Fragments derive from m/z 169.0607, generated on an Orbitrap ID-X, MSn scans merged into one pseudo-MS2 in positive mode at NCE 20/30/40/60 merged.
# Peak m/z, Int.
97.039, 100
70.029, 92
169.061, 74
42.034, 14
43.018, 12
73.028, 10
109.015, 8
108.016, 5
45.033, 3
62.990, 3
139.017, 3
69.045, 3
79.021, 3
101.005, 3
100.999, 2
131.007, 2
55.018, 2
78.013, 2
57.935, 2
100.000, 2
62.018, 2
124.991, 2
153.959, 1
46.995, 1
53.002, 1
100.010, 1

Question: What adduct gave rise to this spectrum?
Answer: [M+H]+
Question: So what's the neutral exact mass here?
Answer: 168.0535
Question: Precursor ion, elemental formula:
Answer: C7H9N2O3+
Question: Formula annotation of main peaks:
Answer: 97.039 C4H5N2O+, 73.028 C3H5O2+, 43.018 C2H3O+
Question: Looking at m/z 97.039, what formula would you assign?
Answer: C4H5N2O+
Question: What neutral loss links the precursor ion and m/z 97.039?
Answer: C3H4O2
Question: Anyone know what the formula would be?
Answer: C7H8N2O3
Question: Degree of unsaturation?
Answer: 5
Question: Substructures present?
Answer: carboxylic acid, pyrimidine
Question: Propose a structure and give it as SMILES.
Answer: O=C(O)CCn1cnccc1=O
